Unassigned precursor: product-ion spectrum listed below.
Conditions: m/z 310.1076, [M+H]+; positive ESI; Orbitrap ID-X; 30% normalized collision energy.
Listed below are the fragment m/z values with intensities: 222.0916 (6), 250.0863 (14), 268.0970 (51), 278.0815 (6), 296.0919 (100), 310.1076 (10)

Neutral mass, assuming [M+H]+: 310.1076 - 1.0073 = 309.1003 Da.
5 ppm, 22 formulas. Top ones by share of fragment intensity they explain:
C18H15NO4 +0.7 ppm, 100%
C10H16F5NO4 +1.2 ppm, 100%
C8H13F2N7O4 +2.0 ppm, 100%
Candidate C18H15NO4 preferred (+0.7 ppm, RDBE 12); candidates such as C10H16F5NO4 achieve the same coverage only with more heteroatom kinds.
Fragment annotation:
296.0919 C17H14NO4+, loss of CH2
278.0815 C17H12NO3+, loss of methanol (CH4O)
268.0970 C16H14NO3+, loss of C2H2O
250.0863 C16H12NO2+, loss of C2H4O2
222.0916 C15H12NO+, loss of C3H4O3
Portions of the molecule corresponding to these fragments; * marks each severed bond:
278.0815 *C(=O)c1nc(C)c2cc(Oc3ccccc3)ccc2c1O
250.0863 *c1nc(C)c2cc(Oc3ccccc3)ccc2c1O
With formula C18H15NO4, the structure that explains the spectrum is c1(C)nc(C(=O)OC)c(O)c2ccc(Oc3ccccc3)cc12.
